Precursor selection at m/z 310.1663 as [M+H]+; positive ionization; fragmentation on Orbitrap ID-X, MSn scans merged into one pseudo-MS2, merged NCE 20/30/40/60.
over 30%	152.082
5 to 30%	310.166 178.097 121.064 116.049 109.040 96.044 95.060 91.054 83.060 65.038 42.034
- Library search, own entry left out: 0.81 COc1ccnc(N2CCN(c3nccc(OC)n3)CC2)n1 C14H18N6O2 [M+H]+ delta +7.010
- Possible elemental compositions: C17H19N5O (+0.2 ppm), C9H20F5N5O (+0.7 ppm), C9H21ClFN9 (-0.7 ppm); 10 CHNOPSFCl formulas within 5 ppm
- Molecular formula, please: C17H19N5O
- Peak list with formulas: 178.097 C9H12N3O+; 152.082 C7H10N3O+; 116.049 C8H6N+; 95.060 C5H7N2+; 91.054 C7H7+; 83.060 C4H7N2+; 65.038 C5H5+; 42.034 C2H4N+
- What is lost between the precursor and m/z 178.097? C8H8N2
- Substructure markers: 91.054 = benzyl/tropylium
- Deduced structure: COc1ccnc(N2CCN(Cc3ccc(C#N)cc3)CC2)n1
